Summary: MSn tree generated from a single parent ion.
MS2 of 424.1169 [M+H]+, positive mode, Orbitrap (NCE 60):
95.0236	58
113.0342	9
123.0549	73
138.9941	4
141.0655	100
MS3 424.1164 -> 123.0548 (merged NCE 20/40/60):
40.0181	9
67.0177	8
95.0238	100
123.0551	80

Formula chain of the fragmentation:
C21H19ClN5O3+ -(C15H12ClN3O2)-> C6H7N2O+
Empirical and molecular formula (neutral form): C21H18ClN5O3
Which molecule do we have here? N-(4-{[5-(4-CHLOROPHENYL)-1,3,4-OXADIAZOL-2-YL]METHOXY}PHENYL)-1-ETHYL-1H-PYRAZOLE-3-CARBOXAMIDE
Structure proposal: CCn1ccc(C(=O)Nc2ccc(OCc3nnc(-c4ccc(Cl)cc4)o3)cc2)n1
